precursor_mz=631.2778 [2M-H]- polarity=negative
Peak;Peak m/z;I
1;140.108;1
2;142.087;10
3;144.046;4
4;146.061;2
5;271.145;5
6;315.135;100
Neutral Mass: 316.1423
Formula: C17H20N2O4
Smiles: O=C(O)CC1CCN(C(=O)CN2Cc3ccccc3C2=O)CC1
Instrument: Bruker timsTOF Pro 2
Collision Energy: 20/40/60 eV combined
Ccs: 240.4
